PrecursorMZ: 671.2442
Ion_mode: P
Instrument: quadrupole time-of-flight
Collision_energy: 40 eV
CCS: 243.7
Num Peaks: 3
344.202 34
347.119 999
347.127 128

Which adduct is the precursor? [2M+Na]+. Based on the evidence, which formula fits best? C16H18F2N2O3. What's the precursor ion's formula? C32H36F4N4NaO6+.
